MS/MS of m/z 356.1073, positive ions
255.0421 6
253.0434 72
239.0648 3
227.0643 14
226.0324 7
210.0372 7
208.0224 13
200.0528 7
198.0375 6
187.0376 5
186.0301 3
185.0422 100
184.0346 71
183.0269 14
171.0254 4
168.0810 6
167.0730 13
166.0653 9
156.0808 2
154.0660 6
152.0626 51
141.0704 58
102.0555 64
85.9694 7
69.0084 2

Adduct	[M+H]+
Formula	C18H17N3O3S
Fragments	253.0434 C14H9N2OS+; 227.0643 C13H11N2S+; 210.0372 C13H8NS+; 208.0224 C13H6NS+; 102.0555 C4H8NO2+
Groups	amide; methoxy; carbamate; benzene ring; thiazole
Smiles	c12ccccc1cc(-c1csc(NC(=O)CN(C)C(=O)OC)n1)cc2
Instrument	Bruker timsTOF Pro 2
Collision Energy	60 eV
Ccs	186.3
